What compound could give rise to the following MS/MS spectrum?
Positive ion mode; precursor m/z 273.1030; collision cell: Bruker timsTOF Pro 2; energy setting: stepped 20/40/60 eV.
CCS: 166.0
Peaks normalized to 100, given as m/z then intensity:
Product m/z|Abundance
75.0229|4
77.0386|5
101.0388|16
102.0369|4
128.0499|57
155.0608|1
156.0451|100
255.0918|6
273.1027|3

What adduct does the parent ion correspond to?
[M+H]+
Neutral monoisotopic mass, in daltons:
272.0950
Which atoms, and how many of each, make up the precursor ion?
C18H13N2O+
m/z 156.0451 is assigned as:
C10H6NO+
Mass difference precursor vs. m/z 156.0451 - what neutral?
C8H7N
Which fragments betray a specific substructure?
77.0386 = phenyl
Determine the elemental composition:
C18H12N2O
Identity:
N-(3-ethynylphenyl)quinoline-8-carboxamide
Which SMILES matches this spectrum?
C#Cc1cccc(NC(=O)c2cccc3cccnc23)c1
